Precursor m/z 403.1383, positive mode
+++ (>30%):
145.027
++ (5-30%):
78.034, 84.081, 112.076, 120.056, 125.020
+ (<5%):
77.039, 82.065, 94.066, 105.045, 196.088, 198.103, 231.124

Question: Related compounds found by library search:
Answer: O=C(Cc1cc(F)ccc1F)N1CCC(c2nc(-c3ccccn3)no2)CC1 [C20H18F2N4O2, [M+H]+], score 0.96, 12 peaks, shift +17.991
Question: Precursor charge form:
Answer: [M+H]+
Question: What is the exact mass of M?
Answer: 402.1304
Question: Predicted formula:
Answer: C20H17F3N4O2
Question: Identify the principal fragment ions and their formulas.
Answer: 145.027 C7H4F3+; 84.081 C5H10N+; 78.034 C5H4N+
Question: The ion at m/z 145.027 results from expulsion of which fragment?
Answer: C13H14N4O2
Question: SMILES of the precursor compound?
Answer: O=C(Cc1cc(F)c(F)cc1F)N1CCC(c2nc(-c3ccccn3)no2)CC1
Question: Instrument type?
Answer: Bruker timsTOF Pro 2
Question: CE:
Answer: 60 eV
Question: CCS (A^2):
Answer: 174.9
